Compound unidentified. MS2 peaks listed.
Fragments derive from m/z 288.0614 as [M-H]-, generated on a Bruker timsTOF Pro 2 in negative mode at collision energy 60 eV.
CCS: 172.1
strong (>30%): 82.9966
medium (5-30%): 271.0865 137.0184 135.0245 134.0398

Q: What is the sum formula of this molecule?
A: C14H12FN3OS
Q: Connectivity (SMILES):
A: Fc1ccc(Cc2nnc(NCc3ccsc3)o2)cc1
